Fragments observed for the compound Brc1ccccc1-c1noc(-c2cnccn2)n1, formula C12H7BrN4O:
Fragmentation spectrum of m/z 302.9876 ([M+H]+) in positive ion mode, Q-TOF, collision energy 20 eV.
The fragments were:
302.9881	26
224.0687	3
107.0246	89
97.0395	6
79.0298	100
Collision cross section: 151.1
